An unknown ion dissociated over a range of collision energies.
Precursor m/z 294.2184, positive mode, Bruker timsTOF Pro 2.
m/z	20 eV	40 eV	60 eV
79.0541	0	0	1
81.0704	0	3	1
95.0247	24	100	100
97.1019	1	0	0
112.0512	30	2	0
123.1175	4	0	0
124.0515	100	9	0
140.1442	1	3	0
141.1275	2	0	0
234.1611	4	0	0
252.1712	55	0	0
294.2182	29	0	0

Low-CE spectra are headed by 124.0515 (C5H6N3O+); high-CE spectra are headed by 95.0247 (C4H3N2O+).
Adduct	[M+H]+
Fragments	252.1712 C13H22N3O2+, 124.0515 C5H6N3O+, 112.0512 C4H6N3O+, 95.0247 C4H3N2O+
Formula	C16H27N3O2
Smiles	CC(C)n1nccc1C(=O)NCC1CCOC1C(C)(C)C
